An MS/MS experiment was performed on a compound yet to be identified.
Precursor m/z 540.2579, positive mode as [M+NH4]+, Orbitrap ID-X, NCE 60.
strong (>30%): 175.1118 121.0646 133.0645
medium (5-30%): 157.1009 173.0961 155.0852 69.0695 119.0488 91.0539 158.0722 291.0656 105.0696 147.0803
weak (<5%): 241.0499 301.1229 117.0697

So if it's [M+NH4]+, the molecule itself is 540.2579 - 18.0338 = 522.2241 Da.
Considering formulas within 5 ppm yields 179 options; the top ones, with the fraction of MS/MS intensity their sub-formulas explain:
C27H26N10O2 +0.1 ppm, 100%
C31H35FO4S +0.1 ppm, 100%
C23H31FN6O7 +0.5 ppm, 100%
C30H34O8 -2.5 ppm, 100%
Rather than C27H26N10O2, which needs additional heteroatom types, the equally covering C30H34O8 is selected (-2.5 ppm, RDBE 14).
So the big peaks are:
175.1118 C12H15O+, loss of C18H23NO7
173.0961 C12H13O+, loss of C18H25NO7
157.1009 C12H13+, loss of C18H25NO8
133.0645 C9H9O+, loss of C21H29NO7
121.0646 C8H9O+, loss of C22H29NO7
Bond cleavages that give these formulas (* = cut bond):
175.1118 *Cc1ccc(O)c(CC=C(C)C)c1
173.0961 *Cc1ccc(O)c(CC=C(C)C)c1
157.1009 *Cc1ccc(*)c(CC=C(C)C)c1
121.0646 *Cc1ccc(O)c(C*)c1
Compound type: Benzenediols
What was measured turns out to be COC(=O)C1(Cc2ccc(O)c(CC=C(C)C)c2)OC(=O)C(OC)=C1c1cc(O)c(O)c(CC=C(C)C)c1, i.e. C30H34O8.
